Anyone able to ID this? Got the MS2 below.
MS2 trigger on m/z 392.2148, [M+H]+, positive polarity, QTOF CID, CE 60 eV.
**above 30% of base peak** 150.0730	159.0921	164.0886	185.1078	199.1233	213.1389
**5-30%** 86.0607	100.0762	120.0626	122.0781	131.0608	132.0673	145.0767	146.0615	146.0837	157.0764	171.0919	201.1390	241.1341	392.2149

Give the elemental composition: C21H27F2N3O2
Best-matching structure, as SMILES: O=C(Cn1c(C2CCCCC2)nc2ccccc21)N1CCOCC1CC(F)F
